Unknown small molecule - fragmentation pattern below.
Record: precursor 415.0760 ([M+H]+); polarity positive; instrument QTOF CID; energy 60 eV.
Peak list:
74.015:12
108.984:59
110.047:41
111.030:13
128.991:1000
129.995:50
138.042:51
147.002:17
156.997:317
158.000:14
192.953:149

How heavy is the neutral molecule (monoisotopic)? 414.0677
Which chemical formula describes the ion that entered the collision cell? C15H17ClFN6O3S+
Determine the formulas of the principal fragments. 192.953 C6H3ClFO2S+, 128.991 C6H3ClF+, 108.984 C6H2Cl+
Formula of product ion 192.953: C6H3ClFO2S+
Name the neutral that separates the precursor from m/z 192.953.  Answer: C9H14N6O
Anyone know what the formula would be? C15H16ClFN6O3S
Determine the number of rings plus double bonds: 10
Functional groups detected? sulfonamide; benzene ring; aryl fluoride; aryl chloride
Best-matching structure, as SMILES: c1(-c2noc(C(CC(C)C)NS(=O)(=O)c3ccc(F)c(Cl)c3)n2)nnc[nH]1
